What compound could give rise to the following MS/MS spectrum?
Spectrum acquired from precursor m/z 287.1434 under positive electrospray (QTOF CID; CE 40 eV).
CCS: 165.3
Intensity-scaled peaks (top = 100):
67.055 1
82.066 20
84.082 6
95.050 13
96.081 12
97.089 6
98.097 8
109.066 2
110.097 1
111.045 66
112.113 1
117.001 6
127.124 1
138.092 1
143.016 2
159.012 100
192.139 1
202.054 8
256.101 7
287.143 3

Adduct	[M+H]+
Formula	C13H22N2O3S
Groups	secondary amine; sulfonamide; piperidine; furan
Smiles	C1C(CNC)CCCN1S(=O)(=O)c1cc(C)oc1C
